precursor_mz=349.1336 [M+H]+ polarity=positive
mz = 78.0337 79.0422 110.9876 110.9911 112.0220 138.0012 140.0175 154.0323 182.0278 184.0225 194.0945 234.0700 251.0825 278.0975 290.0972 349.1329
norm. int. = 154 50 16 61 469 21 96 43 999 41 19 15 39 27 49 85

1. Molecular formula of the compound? C16H20N4O3S
2. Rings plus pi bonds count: 9
3. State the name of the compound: N-({5-[2-(5-ethyl-1,2,4-oxadiazol-3-yl)pyrrolidine-1-carbonyl]thiophen-2-yl}methyl)acetamide
4. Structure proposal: CCc1nc(C2CCCN2C(=O)c2ccc(CNC(C)=O)s2)no1
5. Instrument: Bruker timsTOF Pro 2
6. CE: 20/40/60 eV combined
7. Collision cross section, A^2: 257.1
